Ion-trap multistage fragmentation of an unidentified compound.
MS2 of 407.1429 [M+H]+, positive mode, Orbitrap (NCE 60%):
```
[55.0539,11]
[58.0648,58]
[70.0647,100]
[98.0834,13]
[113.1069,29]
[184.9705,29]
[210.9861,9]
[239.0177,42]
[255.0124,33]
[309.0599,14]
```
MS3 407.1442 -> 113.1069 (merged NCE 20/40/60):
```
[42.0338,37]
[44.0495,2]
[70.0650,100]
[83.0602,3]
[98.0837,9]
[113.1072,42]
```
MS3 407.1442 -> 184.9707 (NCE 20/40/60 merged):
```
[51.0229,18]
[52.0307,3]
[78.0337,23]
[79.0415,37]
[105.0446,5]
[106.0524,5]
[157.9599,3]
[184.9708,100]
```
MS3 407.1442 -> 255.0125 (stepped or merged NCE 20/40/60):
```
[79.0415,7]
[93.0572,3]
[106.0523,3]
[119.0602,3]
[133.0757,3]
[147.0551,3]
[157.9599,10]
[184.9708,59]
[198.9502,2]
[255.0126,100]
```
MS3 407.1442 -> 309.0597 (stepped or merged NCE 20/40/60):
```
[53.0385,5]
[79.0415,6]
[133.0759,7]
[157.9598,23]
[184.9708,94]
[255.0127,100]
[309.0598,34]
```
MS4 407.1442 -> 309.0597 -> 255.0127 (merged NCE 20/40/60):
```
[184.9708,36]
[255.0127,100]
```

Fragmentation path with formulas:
C19H28BrN4O+ -(C13H15BrN2O)-> C6H13N2+
C19H28BrN4O+ -(C13H22N2O)-> C6H6BrN2+
C19H28BrN4O+ -(C9H16N2)-> C10H12BrN2O+
C19H28BrN4O+ -(C5H10N2)-> C14H18BrN2O+ -(C4H6)-> C10H12BrN2O+
{"formula": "C19H27BrN4O", "smiles": "CN1CCN(CC#CCOC2CCN(c3ccncc3Br)CC2)CC1"}
